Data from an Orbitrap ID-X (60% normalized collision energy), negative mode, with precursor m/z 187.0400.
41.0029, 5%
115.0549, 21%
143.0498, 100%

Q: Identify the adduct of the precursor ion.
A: [M-H]-
Q: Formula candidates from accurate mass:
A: C11H8O3 (-0.4 ppm), C9H10F2S (+0.8 ppm), C6H9ClN4O (+4.2 ppm)
Q: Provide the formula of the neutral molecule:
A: C11H8O3
Q: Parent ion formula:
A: C11H7O3-
Q: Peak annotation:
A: 143.0498 C10H7O-; 115.0549 C9H7-
Q: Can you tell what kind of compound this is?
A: Naphthalenecarboxylic acids and derivatives
Q: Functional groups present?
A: carboxylic acid, phenol, benzene ring
Q: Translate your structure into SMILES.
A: O=C(O)c1ccc2ccccc2c1O
Q: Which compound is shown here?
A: 1-Hydroxy-2-naphthoic acid
